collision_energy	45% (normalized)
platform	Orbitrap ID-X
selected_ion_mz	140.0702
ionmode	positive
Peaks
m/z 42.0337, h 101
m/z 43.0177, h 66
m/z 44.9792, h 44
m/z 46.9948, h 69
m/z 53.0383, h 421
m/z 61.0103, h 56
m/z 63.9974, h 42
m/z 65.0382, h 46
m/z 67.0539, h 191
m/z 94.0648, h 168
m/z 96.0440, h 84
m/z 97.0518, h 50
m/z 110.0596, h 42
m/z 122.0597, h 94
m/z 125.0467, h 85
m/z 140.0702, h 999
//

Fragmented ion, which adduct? [M+H]+
Determine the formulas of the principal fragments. 125.0467 C6H7NO2+; 122.0597 C7H8NO+; 97.0518 C5H7NO+; 96.0440 C5H6NO+; 94.0648 C6H8N+
Losses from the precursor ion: CH3 (a methyl radical) to 125.0467; H2O (water) to 122.0597
So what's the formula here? C7H9NO2
Groups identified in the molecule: phenol; pyridine
SMILES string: Cc1c(O)c(=O)ccn1C
Which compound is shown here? deferiprone
